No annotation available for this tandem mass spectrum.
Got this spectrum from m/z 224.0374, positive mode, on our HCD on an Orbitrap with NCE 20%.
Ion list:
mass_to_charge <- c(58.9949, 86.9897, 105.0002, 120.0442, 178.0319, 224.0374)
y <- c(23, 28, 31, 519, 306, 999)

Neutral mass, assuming [M+H]+: 224.0374 - 1.0073 = 223.0301 Da.
Within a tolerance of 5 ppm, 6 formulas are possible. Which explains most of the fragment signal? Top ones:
C8H11F2NS2 +0.1 ppm, 3%
C10H9NO3S -0.9 ppm, 100%
C8H3F2N5O -2.0 ppm, 0%
C5H10ClN5OS +3.0 ppm, 6%
C5H9F4NO2S +5.0 ppm, 6%
Peak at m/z 178.0319: consistent with C9H8NOS+ from C10H9NO3S, impossible for C5H10ClN5OS.
The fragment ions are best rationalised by C10H9NO3S (delta -0.9 ppm, RDBE 7).
The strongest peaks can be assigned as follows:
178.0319 C9H8NOS+, loss of formic acid (or H2O + CO) (CH2O2)
120.0442 C7H6NO+, loss of C3H4O2S
105.0002 C3H5O2S+, loss of C7H5NO
Give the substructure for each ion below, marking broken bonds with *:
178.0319 *C1CSC(c2ccccc2O)=N1
120.0442 *N=C(*)c1ccccc1O
105.0002 *SCC(*)C(=O)O
Solution: Dihydroaeruginoic acid (C10H9NO3S), SMILES O=C(O)C1CSC(c2ccccc2O)=N1.
NPClassifier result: Alkaloids / Serine alkaloids
